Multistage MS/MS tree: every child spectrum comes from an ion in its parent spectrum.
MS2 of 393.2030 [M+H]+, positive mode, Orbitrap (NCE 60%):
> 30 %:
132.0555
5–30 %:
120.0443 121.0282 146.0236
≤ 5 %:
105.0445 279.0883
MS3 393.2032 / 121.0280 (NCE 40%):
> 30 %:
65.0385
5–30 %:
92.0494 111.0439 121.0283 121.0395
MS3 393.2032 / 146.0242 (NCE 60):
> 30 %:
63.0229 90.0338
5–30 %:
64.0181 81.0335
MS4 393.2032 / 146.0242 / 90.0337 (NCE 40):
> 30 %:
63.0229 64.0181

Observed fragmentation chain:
C21H25N6O2+, minus C13H21N5 gives C8H4NO2+, minus C2O2 gives C6H4N+
Q: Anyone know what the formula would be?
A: C21H24N6O2
Q: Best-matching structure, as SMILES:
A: CCN1CCN(C(=O)c2ccc(NC(=O)c3nc(C)nc4[nH]ccc34)cc2)CC1
